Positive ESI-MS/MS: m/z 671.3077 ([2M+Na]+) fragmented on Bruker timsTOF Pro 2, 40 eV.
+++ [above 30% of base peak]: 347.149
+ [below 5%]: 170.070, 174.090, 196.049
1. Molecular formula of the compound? C18H20N4O2
2. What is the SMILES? COC(CNC(=O)NCc1cn2ccccc2n1)c1ccccc1
